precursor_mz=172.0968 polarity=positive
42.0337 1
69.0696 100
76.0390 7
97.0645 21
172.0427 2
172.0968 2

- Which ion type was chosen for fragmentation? [M+H]+
- So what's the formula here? C8H13NO3
- Anyone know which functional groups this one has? carboxylic acid, amide
- Best-matching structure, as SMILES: O=C(O)CNC(=O)C1CCCC1
- Which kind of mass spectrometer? Orbitrap ID-X
- CE: NCE 20
